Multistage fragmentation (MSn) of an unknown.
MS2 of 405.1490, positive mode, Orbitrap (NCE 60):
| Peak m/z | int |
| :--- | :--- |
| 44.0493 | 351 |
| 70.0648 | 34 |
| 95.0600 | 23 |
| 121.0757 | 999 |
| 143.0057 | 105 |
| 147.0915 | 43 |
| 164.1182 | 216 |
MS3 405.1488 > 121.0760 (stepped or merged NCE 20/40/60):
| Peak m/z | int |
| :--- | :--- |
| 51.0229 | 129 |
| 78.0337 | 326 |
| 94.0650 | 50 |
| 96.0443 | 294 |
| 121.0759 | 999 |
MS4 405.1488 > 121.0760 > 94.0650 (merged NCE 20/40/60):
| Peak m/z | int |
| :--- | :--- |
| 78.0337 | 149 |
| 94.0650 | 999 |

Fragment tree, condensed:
C20H23ClFN4O2+ -(C13H14ClFN2O2)-> C7H9N2+ -(CHN)-> C6H8N+
1. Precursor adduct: [M+H]+
2. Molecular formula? C20H22ClFN4O2
3. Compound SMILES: C(=O)(Cc1c(F)cccc1Cl)NC(C)C(=O)N1CCN(c2ccccn2)CC1
4. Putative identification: 2-(2-CHLORO-6-FLUOROPHENYL)-N-{1-OXO-1-[4-(PYRIDIN-2-YL)PIPERAZIN-1-YL]PROPAN-2-YL}ACETAMIDE
